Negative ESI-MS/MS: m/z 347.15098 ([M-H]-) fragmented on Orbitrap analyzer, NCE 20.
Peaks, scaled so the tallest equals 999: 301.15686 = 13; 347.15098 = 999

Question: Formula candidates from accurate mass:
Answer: C20H20N4O2 (-1.1 ppm), C11H22FN8O2P (-1.4 ppm), C13H25FN6S2 (+4.7 ppm); 31 CHNOPSFCl formulas within 5 ppm
Question: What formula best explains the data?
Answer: C20H20N4O2
Question: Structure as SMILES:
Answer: Cc1ccc(C(=O)Nc2c(C(=O)N(C)C)cnn2-c2ccccc2)cc1
Question: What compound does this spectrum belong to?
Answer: N,N-dimethyl-5-[(4-methylbenzoyl)amino]-1-phenyl-1H-pyrazole-4-carboxamide
